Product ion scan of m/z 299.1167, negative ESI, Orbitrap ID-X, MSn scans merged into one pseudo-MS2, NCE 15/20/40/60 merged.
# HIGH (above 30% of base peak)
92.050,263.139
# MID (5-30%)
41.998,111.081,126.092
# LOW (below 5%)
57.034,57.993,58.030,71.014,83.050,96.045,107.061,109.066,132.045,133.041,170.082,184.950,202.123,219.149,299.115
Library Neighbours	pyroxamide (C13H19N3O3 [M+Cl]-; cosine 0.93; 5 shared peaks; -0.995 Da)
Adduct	[M+Cl]-
Formula	C14H20N2O3
Fragments	263.139 C14H19N2O3-, 126.092 C7H12NO-, 111.081 C7H11O-, 92.050 C6H6N-, 41.998 CNO-
Class	Benzene and substituted derivatives
Np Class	Amino acids and Peptides / Small peptides
Smiles	O=C(CCCCCCC(=O)Nc1ccccc1)NO
Name	Vorinostat
